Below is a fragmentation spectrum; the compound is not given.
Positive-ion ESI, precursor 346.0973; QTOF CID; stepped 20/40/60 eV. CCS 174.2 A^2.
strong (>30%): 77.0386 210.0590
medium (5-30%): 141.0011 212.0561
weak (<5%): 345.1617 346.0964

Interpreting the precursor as [M+H]+ gives M = 346.0973 - 1.0073, i.e. 345.0900 Da.
Taking C15H15N5O3S from the 87 candidates at 10 ppm (+1.3 ppm error, RDBE 11).
Fragment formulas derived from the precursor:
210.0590 C10H12NO2S+, loss of C5H4N4O
141.0011 C6H5O2S+, loss of C9H11N5O
77.0386 C6H5+, loss of C9H11N5O3S; phenyl
It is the C15H15N5O3S compound drawn as O=S(=O)(c1ccccc1)N1CCCC1c1nc(-c2cc[nH]n2)no1.
